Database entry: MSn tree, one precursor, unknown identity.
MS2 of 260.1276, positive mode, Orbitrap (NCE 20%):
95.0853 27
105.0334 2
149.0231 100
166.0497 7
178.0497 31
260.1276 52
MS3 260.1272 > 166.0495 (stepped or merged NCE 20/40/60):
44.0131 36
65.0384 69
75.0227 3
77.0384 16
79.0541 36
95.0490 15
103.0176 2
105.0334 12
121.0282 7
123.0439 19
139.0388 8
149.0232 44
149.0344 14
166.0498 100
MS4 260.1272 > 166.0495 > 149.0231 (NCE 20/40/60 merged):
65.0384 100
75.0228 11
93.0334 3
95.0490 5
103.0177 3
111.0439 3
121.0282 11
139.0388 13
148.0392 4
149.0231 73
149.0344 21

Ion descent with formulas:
C15H18NO3+ -(C7H10)-> C8H8NO3+ -(H3N)-> C8H5O3+
Q: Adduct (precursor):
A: [M+H]+
Q: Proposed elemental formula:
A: C15H17NO3
Q: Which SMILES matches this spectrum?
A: CC1(C)C2CN(C(=O)c3ccc(C(=O)O)cc3)CC21
